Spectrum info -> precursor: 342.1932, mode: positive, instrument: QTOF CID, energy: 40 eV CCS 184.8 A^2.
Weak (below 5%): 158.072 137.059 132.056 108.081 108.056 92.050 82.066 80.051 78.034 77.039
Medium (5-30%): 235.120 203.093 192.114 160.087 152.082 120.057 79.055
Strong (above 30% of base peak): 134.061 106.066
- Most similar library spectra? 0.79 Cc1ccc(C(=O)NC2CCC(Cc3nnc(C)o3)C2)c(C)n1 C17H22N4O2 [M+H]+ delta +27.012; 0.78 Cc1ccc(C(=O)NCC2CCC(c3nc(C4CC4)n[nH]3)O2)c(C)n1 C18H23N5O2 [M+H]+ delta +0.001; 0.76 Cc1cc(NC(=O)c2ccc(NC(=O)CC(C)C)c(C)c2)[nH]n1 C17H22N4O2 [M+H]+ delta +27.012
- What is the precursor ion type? [M+H]+
- Determine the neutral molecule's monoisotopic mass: 341.1852
- Based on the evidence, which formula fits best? C18H23N5O2
- Fragment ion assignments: 235.120 C11H15N4O2+, 192.114 C10H14N3O+, 160.087 C9H10N3+, 134.061 C8H8NO+, 106.066 C7H8N+
- Enter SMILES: C1(OC)CC(CNC(=O)c2cccn2C2CC2)N(c2ccncn2)C1
